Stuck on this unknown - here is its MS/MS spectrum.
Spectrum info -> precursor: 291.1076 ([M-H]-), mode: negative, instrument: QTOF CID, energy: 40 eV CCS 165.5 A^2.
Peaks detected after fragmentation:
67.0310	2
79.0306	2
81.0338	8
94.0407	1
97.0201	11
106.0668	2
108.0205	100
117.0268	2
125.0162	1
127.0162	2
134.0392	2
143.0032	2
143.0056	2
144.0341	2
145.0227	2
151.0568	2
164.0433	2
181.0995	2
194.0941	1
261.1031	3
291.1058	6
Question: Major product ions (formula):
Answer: 108.0205 C4H2N3O-, 81.0338 C5H5O-
Question: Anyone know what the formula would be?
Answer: C11H15F3N4O2
Question: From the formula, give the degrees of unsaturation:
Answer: 5
Question: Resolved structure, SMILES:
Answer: CC1OCCNC1C(=O)Nc1cnn(CC(F)(F)F)c1
